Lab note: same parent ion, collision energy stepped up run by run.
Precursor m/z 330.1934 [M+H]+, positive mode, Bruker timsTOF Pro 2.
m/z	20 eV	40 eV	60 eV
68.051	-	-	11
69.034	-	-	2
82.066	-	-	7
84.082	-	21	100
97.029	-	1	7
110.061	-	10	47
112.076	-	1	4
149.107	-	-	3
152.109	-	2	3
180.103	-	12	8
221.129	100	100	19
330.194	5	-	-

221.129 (C12H17N2O2+) is most intense at low collision energy but is overtaken by 84.082 (C5H10N+) at high collision energy.
1. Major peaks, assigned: 221.129 C12H17N2O2+; 180.103 C10H14NO2+; 110.061 C6H8NO+; 84.082 C5H10N+; 68.051 C4H6N+
2. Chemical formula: C17H23N5O2
3. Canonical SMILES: Cc1noc(C)c1CC(=O)N1CCCC1Cn1cc(C2CC2)nn1
